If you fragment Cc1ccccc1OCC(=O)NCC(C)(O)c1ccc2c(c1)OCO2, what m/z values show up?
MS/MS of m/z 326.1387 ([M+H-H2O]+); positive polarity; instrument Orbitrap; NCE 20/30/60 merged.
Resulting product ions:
91.0544 100 C7H7+
93.0700 17 C7H9+
103.0545 12 C8H7+
109.0651 25 C7H9O+
121.0648 65 C8H9O+
145.0653 13 C10H9O+
149.0596 53 C9H9O2+
178.0862 30 C10H12NO2+
190.0861 58 C11H12NO2+
298.1439 20 C18H20NO3+
326.1373 48 C19H20NO4+
